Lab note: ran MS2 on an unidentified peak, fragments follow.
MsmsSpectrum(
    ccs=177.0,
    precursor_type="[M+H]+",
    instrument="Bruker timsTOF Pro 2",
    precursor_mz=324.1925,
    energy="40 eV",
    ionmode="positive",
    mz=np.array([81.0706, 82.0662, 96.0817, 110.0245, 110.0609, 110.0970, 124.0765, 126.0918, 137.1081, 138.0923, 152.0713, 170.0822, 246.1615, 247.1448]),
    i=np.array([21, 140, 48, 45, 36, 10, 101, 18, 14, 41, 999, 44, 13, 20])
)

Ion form [M+H]+; neutral M computed as 324.1925 - 1.0073 = 323.1852.
Candidate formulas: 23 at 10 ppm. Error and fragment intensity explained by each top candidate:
C16H25N3O4 +2.2 ppm, 90%
C14H27F2N3OS +2.9 ppm, 21%
C10H26N7O3P +5.4 ppm, 24%
C14H22FN7O -5.5 ppm, 21%
C9H22FN9O3 +7.0 ppm, 24%
Going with C16H25N3O4 here - most fragments fit it, +2.2 ppm off, RDBE 6.
Fragment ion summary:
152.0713 C8H10NO2+, loss of C8H16N2O2
124.0765 C7H10NO+, loss of C9H16N2O3
110.0245 C5H4NO2+, loss of C11H22N2O2
96.0817 C6H10N+, loss of C10H16N2O4
82.0662 C5H8N+, loss of C11H18N2O4
Candidate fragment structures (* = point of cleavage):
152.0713 *C(=O)c1nc(C(C)C)oc1C
124.0765 *c1nc(C(C)C)oc1C
110.0245 *C(=O)c1nc(*)oc1C
Output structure CNC(=O)CC1(O)CCCN(C(=O)c2nc(C(C)C)oc2C)C1, formula C16H25N3O4.
